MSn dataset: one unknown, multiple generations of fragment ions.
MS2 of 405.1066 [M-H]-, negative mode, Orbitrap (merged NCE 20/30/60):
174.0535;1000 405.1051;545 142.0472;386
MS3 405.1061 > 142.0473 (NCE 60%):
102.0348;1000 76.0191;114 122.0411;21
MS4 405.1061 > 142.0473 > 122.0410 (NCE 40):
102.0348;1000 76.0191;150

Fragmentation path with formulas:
C20H16F3N2O4- -(C13H10FNO4)-> C7H6F2N- -(FH)-> C7H5FN-
- Empirical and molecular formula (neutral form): C20H17F3N2O4
- Structural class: Benzene and substituted derivatives / Anilides
- Enter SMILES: COc1cccc2c1c(O)c(C(=O)N(C)c1ccc(C(F)(F)F)cc1)c(=O)n2C
- Identified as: Tasquinimod
